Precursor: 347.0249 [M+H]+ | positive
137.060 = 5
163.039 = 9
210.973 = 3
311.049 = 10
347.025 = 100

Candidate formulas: C16H11ClN2O3S (-0.8 ppm), C12H10O12 (+1.1 ppm), C13H12ClFN2O4S (-4.1 ppm); 71 CHNOPSFCl formulas within 5 ppm
State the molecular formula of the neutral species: C16H11ClN2O3S
What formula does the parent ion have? C16H12ClN2O3S+
Proposed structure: O=C(Nc1ccc(Cl)c2ncsc12)c1ccc2c(c1)OCCO2
Instrument: Orbitrap ID-X
Energy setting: NCE 20%
